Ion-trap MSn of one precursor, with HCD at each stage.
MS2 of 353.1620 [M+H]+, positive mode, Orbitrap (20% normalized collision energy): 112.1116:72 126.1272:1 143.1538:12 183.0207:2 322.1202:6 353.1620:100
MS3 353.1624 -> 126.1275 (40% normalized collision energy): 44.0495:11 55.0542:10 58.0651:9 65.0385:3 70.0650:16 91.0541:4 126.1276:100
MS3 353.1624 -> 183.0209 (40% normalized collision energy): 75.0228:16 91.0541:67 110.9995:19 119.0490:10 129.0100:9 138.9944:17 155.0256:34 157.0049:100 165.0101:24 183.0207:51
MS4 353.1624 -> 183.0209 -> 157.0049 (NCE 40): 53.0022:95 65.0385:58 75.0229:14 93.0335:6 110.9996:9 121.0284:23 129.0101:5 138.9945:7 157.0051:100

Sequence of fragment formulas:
C18H26ClN2O3+ -(C10H10ClNO3)-> C8H16N+
C18H26ClN2O3+ -(C9H18N2O)-> C9H8ClO2+ -(C2H2)-> C7H6ClO2+
Question: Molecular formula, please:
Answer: C18H25ClN2O3
Question: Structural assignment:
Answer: CNCCC1CCN(C(=O)Cc2cc(Cl)c3c(c2)OCCO3)CC1
